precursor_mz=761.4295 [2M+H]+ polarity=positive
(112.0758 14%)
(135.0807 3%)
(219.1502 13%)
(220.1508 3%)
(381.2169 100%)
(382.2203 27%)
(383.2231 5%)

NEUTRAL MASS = 380.2100
FORMULA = C23H28N2O3
FRAGMENTS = 381.2169 C23H29N2O3+; 219.1502 C13H19N2O+; 112.0758 C6H10NO+
SMILES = CCOc1ccc(CC(=O)N2CCC(C(=O)NCc3ccccc3)CC2)cc1
INSTRUMENT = Bruker timsTOF Pro 2
COLLISION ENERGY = 20/40/60 eV combined
CCS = 290.6
